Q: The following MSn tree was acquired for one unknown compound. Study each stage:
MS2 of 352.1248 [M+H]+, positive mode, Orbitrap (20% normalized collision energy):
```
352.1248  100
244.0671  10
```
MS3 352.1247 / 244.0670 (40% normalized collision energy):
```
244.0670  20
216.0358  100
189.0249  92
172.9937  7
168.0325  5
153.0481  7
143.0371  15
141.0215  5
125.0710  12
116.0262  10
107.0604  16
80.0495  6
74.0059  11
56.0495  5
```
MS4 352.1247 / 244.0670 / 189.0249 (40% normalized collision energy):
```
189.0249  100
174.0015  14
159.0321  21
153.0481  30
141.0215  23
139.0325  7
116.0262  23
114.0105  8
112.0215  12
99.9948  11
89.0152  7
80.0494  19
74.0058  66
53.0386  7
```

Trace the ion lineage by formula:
C17H23ClN3OS+, minus C7H8O gives C10H15ClN3S+, minus C3H5N gives C7H10ClN2S+
Question: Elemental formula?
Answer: C17H22ClN3OS
Question: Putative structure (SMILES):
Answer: CCN(CC)c1nc(SC)nc(Cl)c1Cc1ccc(OC)cc1
